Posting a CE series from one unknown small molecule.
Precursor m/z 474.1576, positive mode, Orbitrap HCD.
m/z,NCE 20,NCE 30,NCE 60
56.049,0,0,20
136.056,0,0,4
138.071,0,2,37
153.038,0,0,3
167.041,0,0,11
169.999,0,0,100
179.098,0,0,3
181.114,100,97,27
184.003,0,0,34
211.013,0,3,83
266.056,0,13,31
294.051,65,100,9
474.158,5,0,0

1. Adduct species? [M+H]+
2. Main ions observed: 294.051 C13H10F2N3OS+; 266.056 C12H10F2N3S+; 181.114 C10H14FN2+; 138.071 C8H9FN+; 56.049 C3H6N+
3. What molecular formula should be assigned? C23H22F3N5OS
4. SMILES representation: CCc1nc2sc(C(c3ccc(F)c(F)c3)N3CCN(c4ccc(F)cc4)CC3)c(O)n2n1
